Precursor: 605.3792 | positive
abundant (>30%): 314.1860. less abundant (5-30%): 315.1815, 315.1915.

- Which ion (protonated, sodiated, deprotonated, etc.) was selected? [2M+Na]+
- Suggest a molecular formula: C16H25N3O2
- Which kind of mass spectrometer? Bruker timsTOF Pro 2
- Energy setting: 20 eV
- CCS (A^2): 273.8
